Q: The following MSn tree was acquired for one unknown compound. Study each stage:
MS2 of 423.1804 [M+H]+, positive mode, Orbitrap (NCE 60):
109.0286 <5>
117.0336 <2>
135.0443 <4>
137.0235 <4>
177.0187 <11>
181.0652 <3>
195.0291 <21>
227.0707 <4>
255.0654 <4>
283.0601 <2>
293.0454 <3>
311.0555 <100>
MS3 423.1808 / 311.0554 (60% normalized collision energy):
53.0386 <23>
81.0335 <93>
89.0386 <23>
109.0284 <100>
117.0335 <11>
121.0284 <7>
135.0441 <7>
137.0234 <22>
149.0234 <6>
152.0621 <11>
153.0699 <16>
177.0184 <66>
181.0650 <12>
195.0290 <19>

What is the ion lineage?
C25H27O6+, minus C8H16 gives C17H11O6+
Formula	C25H26O6
Class	Phenylpropanoids and polyketides > Isoflavonoids > Isoflavans
Np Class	Shikimates and Phenylpropanoids > Isoflavonoids
Smiles	CC(C)=CCc1c(O)c(CC=C(C)C)c2occ(-c3ccc(O)c(O)c3)c(=O)c2c1O
Name	6,8-Diprenylorobol
